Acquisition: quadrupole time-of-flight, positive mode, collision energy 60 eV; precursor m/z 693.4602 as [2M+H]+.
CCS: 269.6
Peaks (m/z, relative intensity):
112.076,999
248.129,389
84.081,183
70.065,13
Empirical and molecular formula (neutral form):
C20H30N2O3
Structure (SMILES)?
COc1cc(CNC2CCCCC2)ccc1OCC(=O)N1CCCC1
